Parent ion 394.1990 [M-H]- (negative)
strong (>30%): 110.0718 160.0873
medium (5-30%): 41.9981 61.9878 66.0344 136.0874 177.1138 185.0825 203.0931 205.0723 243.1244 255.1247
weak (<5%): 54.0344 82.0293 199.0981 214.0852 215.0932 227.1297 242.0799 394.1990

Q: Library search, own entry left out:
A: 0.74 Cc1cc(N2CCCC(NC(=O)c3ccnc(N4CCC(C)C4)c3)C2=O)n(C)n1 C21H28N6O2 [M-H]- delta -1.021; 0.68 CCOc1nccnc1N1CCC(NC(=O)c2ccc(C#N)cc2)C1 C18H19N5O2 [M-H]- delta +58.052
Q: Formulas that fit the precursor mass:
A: C20H25N7O2 (-1.8 ppm), C22H28F3NO2 (-2.4 ppm), C17H34FN3O2S2 (-3.5 ppm), C14H31Cl2N9 (-4.2 ppm); 32 CHNOPSFCl formulas within 5 ppm
Q: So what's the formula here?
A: C20H25N7O2
Q: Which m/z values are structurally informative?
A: 41.9981 = cyanate
Q: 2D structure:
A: Cc1cc(N2CCCC(NC(=O)c3cnc4c(cnn4C(C)C)c3)C2=O)n(C)n1
Q: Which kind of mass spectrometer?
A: Orbitrap ID-X
Q: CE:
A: NCE 45
